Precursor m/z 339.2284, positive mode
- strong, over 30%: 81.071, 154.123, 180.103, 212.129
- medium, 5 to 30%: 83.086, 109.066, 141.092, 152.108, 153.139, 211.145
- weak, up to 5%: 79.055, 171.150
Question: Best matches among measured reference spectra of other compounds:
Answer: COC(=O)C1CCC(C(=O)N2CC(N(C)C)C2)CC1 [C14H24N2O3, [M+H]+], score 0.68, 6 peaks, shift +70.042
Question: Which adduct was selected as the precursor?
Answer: [M+H]+
Question: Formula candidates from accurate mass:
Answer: C18H36ClFS (+0.3 ppm), C18H30N2O4 (+1.7 ppm), C16H35O5P (-3.2 ppm), C12H31N6O3P (+4.7 ppm), C18H31ClN4 (-7.7 ppm); 23 CHNOPSFCl formulas within 10 ppm
Question: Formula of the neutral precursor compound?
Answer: C18H30N2O4
Question: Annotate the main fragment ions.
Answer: 212.129 C11H18NO3+, 154.123 C9H16NO+, 81.071 C6H9+
Question: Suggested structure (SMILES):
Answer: COC(=O)C1CCC(C(=O)NCCNC(=O)CC2CCCC2)CC1
Question: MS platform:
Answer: Bruker timsTOF Pro 2
Question: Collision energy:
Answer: 40 eV
Question: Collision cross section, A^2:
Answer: 187.4
